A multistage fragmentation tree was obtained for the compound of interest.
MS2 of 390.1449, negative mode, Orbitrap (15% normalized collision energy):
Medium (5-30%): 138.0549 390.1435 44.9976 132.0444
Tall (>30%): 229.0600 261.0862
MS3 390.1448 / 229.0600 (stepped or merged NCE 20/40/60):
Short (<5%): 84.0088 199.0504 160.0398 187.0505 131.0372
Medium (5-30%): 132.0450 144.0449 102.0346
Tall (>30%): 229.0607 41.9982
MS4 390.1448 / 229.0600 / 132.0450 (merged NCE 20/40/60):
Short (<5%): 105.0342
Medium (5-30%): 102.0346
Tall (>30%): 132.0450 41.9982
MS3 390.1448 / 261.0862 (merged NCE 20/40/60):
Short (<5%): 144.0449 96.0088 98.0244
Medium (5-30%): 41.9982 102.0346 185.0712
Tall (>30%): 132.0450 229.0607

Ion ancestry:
C22H20N3O4-, minus C9H7N gives C13H13N2O4-
Adduct: [M-H]-
Formula: C22H21N3O4
Smiles: COC(=O)C(Cc1c[nH]c2ccccc12)NC(=O)CN1Cc2ccccc2C1=O
